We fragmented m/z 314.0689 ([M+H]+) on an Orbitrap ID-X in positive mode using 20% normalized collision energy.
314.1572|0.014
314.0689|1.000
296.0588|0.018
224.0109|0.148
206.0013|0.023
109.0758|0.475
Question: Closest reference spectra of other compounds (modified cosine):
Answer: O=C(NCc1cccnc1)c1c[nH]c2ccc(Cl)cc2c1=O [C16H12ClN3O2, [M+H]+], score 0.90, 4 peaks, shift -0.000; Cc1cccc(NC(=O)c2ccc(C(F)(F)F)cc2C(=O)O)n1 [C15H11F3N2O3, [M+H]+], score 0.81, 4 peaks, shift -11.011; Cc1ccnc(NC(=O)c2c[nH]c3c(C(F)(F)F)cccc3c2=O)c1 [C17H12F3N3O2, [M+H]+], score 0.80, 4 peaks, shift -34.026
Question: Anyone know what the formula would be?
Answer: C16H12ClN3O2
Question: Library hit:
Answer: 8-chloro-4-hydroxy-N-(3-methylpyridin-2-yl)quinoline-3-carboxamide
Question: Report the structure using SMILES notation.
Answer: C(=O)(Nc1ncccc1C)c1c[nH]c2c(Cl)cccc2c1=O
